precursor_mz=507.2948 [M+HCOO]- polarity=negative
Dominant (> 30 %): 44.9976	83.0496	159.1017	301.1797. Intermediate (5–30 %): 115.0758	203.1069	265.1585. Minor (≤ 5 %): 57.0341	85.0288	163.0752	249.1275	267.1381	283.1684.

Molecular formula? C27H42O6. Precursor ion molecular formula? C28H43O8-. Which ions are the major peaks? 301.1797 C19H25O3-; 267.1381 C18H19O2-; 265.1585 C19H21O-; 249.1275 C18H17O-; 203.1069 C13H15O2-; 159.1017 C8H15O3-; 115.0758 C6H11O2-; 83.0496 C5H7O-. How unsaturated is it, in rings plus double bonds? 7. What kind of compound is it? Lipids and lipid-like molecules / Steroids and steroid derivatives. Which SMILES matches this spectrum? C1C(O)C(O)CC2(C)C3=C(CC(=O)C12)C1=CCC(C(C)(O)C(O)CCC(C)(C)O)C1(C)CC3. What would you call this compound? Podecdysone B. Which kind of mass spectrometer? Orbitrap ID-X. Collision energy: 60% (normalized).
